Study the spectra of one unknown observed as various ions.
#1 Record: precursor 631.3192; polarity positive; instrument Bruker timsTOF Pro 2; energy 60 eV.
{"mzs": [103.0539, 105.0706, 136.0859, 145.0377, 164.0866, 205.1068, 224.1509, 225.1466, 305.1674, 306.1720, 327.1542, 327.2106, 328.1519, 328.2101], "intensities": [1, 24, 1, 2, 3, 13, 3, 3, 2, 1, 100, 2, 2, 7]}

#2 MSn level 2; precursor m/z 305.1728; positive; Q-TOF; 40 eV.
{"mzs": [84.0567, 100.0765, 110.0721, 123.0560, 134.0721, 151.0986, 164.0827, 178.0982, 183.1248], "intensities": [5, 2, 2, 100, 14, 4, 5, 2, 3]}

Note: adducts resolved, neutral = 304.1650 from 631.3192 as [2M+Na]+; 304.1655 from 305.1728 as [M+H]+.
formula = C14H20N6O2
fragments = from the [2M+Na]+ precursor, 327.1542 C14H20N6NaO2+, 205.1068 C8H14N4NaO+
smiles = CCc1cc(C(=O)N2CC(OC)CC2c2nc(C)n[nH]2)[nH]n1
